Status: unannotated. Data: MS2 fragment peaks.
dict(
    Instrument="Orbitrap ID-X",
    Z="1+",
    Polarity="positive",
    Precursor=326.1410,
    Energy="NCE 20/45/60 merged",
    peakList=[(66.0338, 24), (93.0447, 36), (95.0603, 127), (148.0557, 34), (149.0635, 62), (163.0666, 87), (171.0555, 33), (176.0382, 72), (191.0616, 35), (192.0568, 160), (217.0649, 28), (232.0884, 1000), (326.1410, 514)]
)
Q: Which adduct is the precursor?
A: [M+H]+
Q: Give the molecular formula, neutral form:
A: C17H16FN5O
Q: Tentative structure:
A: Cc1cc(C(=O)Nc2ccc(-n3nc(C)cc3C)c(F)c2)ncn1
